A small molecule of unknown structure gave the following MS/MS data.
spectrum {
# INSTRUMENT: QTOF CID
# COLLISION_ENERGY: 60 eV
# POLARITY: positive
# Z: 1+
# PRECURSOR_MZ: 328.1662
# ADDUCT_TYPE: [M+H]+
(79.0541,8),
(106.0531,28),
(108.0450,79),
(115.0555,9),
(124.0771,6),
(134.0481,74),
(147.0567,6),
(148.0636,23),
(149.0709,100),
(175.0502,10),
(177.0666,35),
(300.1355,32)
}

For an [M+H]+ ion, the uncharged species has mass 328.1662 - 1.0073 = 327.1589 Da.
36 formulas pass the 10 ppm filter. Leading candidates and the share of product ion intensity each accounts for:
C11H21N9OS -0.2 ppm, 100%
C18H21N3O3 +1.9 ppm, 100%
C13H22ClN7O +4.5 ppm, 100%
C12H22N7O2P +5.1 ppm, 100%
Candidate C18H21N3O3 preferred (+1.9 ppm, RDBE 10); candidates such as C11H21N9OS achieve the same coverage only with more heteroatom kinds.
Reading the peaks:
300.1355 C16H18N3O3+, loss of ethylene (C2H4)
177.0666 C9H9N2O2+, loss of C9H13NO
149.0709 C8H9N2O+, loss of C10H13NO2
134.0481 C7H6N2O+, loss of C11H16NO2
108.0450 C6H6NO+, loss of C12H16N2O2
Which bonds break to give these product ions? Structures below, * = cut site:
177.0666 *C(=O)c1cnc2cc(OC)ccn12
149.0709 *c1cnc2cc(OC)ccn12
134.0481 *Oc1ccn2c(*)cnc2c1
Matched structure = 1'-{7-methoxyimidazo[1,2-a]pyridine-3-carbonyl}-hexahydrospiro[cyclobutane-1,3'-furo[3,4-b]pyrrole], C18H21N3O3, COc1ccn2c(C(=O)N3CC4(CCC4)C4COCC43)cnc2c1
